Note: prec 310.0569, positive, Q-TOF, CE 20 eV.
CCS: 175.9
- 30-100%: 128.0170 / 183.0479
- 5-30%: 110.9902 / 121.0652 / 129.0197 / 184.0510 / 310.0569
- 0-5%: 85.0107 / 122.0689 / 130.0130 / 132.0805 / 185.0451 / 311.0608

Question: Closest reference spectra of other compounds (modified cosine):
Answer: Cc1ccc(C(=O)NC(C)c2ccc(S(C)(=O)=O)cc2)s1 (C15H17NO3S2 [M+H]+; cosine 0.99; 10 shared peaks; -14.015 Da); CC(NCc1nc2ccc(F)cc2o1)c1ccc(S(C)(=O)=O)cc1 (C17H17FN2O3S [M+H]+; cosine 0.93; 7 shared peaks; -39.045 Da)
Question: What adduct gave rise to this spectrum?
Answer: [M+H]+
Question: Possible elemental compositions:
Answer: C14H15NO3S2 (+0.9 ppm), C10H11F3N3O3P (+2.0 ppm), C12H12FN5S2 (-7.1 ppm), C10H15NO8S (-7.2 ppm), C8H9F2N5O6 (-8.0 ppm); 61 CHNOPSFCl formulas within 10 ppm
Question: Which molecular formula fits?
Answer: C14H15NO3S2
Question: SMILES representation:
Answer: CC(NC(=O)c1cccs1)c1ccc(S(C)(=O)=O)cc1
Question: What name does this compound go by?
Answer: N-[1-(4-methanesulfonylphenyl)ethyl]thiophene-2-carboxamide
